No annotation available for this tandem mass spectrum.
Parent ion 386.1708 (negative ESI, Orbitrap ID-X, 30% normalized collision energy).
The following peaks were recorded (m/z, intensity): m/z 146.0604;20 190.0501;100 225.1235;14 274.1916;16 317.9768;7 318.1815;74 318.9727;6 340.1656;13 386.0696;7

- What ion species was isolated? [M+HCOO]-
- What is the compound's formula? C19H23N3O3
- Can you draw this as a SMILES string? Cc1c(OCC(=O)N2CCN(c3ccccc3)CC2)c(=O)ccn1C
